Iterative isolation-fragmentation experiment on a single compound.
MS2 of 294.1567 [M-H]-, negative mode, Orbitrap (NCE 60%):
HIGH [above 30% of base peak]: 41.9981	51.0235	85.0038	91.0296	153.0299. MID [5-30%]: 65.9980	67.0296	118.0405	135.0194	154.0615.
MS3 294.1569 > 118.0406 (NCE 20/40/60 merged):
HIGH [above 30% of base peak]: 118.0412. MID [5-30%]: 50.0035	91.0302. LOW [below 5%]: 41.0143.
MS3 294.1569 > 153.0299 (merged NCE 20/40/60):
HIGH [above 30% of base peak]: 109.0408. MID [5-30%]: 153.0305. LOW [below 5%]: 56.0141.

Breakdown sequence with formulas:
C13H20N5O3- -(C7H16N2O3)-> C6H4N3-
C13H20N5O3- -(C7H15N3)-> C6H5N2O3-
1. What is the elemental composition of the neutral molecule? C13H21N5O3
2. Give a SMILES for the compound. CCCc1[nH]nc(C(=O)N2CC(CN)CC2C)c1[N+](=O)[O-]
